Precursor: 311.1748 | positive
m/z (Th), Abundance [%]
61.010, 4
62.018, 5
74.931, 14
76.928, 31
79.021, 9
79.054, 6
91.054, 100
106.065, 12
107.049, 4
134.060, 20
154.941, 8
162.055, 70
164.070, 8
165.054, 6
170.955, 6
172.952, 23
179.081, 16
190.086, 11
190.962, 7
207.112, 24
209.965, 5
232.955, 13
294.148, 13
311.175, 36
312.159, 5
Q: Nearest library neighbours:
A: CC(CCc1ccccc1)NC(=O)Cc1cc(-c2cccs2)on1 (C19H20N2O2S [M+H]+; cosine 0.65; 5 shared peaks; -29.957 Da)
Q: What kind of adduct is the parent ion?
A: [M+H-H2O]+
Q: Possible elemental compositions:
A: C19H24N2O3 (-1.8 ppm), C10H26FN6O3P (-2.2 ppm), C12H30ClN4O2P (-4.3 ppm); 19 CHNOPSFCl formulas within 5 ppm
Q: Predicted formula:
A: C19H24N2O3
Q: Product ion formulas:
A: 207.112 C11H15N2O2+; 179.081 C9H11N2O2+; 162.055 C9H8NO2+; 134.060 C8H8NO+; 91.054 C7H7+
Q: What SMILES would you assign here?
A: CC(CCc1ccccc1)NCC(O)c1ccc(O)c(C(N)=O)c1
Q: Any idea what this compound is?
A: labetalol
Q: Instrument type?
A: Orbitrap ID-X
Q: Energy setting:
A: merged NCE 20/30/60
